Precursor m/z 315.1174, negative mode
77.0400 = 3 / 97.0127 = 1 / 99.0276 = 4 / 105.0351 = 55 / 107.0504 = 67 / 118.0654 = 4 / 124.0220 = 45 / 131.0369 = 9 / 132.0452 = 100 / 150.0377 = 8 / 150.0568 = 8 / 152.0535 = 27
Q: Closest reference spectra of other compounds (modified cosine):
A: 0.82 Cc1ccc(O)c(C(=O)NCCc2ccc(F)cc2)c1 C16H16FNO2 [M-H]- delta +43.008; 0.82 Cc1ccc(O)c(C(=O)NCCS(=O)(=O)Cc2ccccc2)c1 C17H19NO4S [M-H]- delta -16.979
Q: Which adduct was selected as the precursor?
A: [M-H]-
Q: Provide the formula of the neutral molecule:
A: C17H20N2O2S
Q: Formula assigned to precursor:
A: C17H19N2O2S-
Q: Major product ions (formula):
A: 152.0535 C8H10NS-; 150.0568 C8H8NO2-; 150.0377 C8H8NS-; 132.0452 C8H6NO-; 131.0369 C8H5NO-; 124.0220 C6H6NS-; 107.0504 C7H7O-; 105.0351 C7H5O-
Q: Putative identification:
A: 2-hydroxy-5-methyl-N-[2-(4,5,6,7-tetrahydro-1,3-benzothiazol-2-yl)ethyl]benzamide
Q: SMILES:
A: C1CCc2sc(CCNC(=O)c3cc(C)ccc3O)nc2C1
Q: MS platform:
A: Bruker timsTOF Pro 2
Q: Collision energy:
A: 60 eV
Q: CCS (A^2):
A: 184.0
